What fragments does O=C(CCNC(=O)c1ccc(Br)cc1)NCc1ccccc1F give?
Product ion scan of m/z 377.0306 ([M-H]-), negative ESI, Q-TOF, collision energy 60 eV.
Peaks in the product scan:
95.0304 (100)
78.9187 (72)
144.0442 (60)
102.0351 (57)
144.0488 (56)
75.0245 (52)
118.0300 (41)
197.9564 (36)
146.0609 (32)
93.0342 (19)
116.0518 (17)
197.9591 (14)
119.0499 (12)
116.0497 (6)
